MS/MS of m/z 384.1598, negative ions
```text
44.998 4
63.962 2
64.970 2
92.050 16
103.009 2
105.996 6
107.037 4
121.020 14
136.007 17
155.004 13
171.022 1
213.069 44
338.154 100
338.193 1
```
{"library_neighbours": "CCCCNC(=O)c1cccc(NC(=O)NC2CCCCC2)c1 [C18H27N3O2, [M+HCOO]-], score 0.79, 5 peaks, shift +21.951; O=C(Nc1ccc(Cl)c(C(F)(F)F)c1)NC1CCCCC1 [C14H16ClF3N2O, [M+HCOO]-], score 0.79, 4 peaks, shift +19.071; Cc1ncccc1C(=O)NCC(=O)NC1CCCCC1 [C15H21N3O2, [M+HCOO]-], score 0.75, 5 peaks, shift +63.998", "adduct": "[M+HCOO]-", "neutral_mass": "339.1617", "formula": "C16H25N3O3S", "rdbe": "6", "smiles": "CC(C)NS(=O)(=O)c1ccc(NC(=O)NC2CCCCC2)cc1", "instrument": "Orbitrap ID-X", "collision_energy": "NCE 15/20/60 merged"}
